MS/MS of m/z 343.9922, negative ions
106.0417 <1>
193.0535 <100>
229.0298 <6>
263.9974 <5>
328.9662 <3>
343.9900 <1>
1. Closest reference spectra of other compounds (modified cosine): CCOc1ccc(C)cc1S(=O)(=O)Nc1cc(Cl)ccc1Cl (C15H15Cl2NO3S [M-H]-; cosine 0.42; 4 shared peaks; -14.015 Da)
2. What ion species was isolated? [M-H]-
3. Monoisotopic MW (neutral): 344.9993
4. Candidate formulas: C14H13Cl2NO3S (+0.5 ppm), C10H5F6N3O2S (-3.5 ppm), C12H12Cl2F3NOS (+7.5 ppm), C13H4FN5O4S (+7.7 ppm); 118 CHNOPSFCl formulas within 10 ppm
5. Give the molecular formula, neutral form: C14H13Cl2NO3S
6. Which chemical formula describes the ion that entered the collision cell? C14H12Cl2NO3S-
7. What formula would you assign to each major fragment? 328.9662 C13H9Cl2NO3S-
8. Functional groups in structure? methoxy, aniline nitrogen, sulfonamide, benzene ring, aryl chloride
9. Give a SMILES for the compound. c1cc(OC)c(C)cc1S(=O)(=O)Nc1cccc(Cl)c1Cl
10. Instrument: Bruker timsTOF Pro 2
11. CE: 40 eV
12. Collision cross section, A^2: 175.8
